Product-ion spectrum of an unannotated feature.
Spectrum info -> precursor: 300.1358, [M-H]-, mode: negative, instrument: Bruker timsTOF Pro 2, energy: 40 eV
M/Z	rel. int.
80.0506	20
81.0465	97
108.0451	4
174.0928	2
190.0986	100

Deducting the [M-H]- adduct from the precursor gives 300.1358 + 1.0073 = 301.1431 Da.
Of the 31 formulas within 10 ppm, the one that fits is C16H19N3O3 (+1.4 ppm, RDBE 9).
Going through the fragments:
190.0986 C10H12N3O-, loss of C6H6O2
108.0451 C6H6NO-, loss of C10H12N2O2
81.0465 C4H5N2-, loss of C12H13NO3
80.0506 C5H6N-, loss of C11H12N2O3
So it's Cn1ncc(C(=O)O)c1C(=O)N1CC2C3C=CC(C3)C2(C)C1, which fits C16H19N3O3.
